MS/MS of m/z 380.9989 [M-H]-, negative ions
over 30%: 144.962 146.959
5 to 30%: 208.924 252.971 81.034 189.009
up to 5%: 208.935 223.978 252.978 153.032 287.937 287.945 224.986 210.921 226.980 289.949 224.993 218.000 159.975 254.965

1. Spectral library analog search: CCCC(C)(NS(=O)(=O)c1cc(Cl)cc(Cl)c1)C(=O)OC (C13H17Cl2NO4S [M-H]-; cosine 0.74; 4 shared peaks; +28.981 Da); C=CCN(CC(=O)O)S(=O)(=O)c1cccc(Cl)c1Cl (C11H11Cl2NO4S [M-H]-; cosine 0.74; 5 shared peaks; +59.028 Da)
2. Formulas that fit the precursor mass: C15H12Cl2N4O2S (+1.0 ppm), C12H10Cl2F6N2O (-3.3 ppm), C10H12ClN4O8P (-5.1 ppm), C18H4F2N2O6 (+6.4 ppm), C10H10Cl2F2N8S (-8.5 ppm); 207 CHNOPSFCl formulas within 10 ppm
3. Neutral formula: C15H12Cl2N4O2S
4. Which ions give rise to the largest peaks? 208.924 C6H3Cl2O2S-, 144.962 C6H3Cl2-
5. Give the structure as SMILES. O=S(=O)(Nc1ccn(Cc2ccccn2)n1)c1cc(Cl)cc(Cl)c1
6. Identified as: 3,5-dichloro-N-{1-[(pyridin-2-yl)methyl]-1H-pyrazol-3-yl}benzene-1-sulfonamide
7. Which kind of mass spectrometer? Bruker timsTOF Pro 2
8. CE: 60 eV
9. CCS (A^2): 181.3
